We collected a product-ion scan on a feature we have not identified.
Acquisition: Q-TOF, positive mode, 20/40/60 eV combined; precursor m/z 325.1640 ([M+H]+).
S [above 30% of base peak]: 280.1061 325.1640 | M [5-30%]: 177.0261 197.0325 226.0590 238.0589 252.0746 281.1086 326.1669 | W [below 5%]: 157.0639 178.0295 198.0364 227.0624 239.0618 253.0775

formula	C16H19F3N4
smiles	CN(C)C1CCCN(c2ncnc3c(C(F)(F)F)cccc23)C1
name	N,N-dimethyl-1-[8-(trifluoromethyl)quinazolin-4-yl]piperidin-3-amine
